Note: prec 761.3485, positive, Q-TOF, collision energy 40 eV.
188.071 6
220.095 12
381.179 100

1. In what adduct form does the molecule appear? [2M+H]+
2. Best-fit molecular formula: C20H23F3N2O2
3. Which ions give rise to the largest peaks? 220.095 C10H13F3NO+, 188.071 C11H10NO2+
4. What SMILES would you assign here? CCOc1ccc2cc(C(=O)N3CCC(C(F)(F)F)C4(CCC4)C3)[nH]c2c1
